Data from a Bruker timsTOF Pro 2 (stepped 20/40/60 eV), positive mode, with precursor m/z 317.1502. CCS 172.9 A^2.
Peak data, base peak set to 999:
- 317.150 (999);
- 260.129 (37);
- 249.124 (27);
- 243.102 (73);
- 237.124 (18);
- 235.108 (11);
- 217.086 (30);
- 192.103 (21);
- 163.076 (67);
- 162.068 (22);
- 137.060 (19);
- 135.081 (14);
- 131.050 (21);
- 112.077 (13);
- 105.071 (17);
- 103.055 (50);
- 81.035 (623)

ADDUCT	[M+H]+
NEUTRAL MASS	316.1423
FORMULA	C17H20N2O4
SMILES	COc1cccc2c1OCC(NC(=O)N(C)Cc1ccco1)C2
